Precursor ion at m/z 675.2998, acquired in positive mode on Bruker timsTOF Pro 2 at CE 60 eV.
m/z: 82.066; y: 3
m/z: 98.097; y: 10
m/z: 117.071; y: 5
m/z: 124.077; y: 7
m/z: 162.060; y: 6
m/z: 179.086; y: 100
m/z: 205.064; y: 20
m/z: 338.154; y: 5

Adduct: [2M+H]+. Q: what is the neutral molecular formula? C16H23N3O3S. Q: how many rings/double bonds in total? 7. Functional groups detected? sulfonamide; urea; benzene ring; piperidine. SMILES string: NS(=O)(=O)CC1CCN(C(=O)NC2Cc3ccccc3C2)CC1.
